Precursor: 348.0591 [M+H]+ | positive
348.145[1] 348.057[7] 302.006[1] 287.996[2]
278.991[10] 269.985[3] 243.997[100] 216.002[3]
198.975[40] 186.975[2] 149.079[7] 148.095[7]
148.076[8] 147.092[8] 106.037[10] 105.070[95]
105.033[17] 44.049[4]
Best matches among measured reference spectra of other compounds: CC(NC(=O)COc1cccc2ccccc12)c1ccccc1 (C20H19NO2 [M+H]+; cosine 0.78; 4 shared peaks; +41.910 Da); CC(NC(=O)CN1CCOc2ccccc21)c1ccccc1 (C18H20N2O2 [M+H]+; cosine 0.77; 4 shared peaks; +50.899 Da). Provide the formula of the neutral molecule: C17H18BrNO2. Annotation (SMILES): Cc1ccc(OCC(=O)NC(C)c2ccccc2)c(Br)c1. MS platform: Orbitrap ID-X. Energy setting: NCE 20.
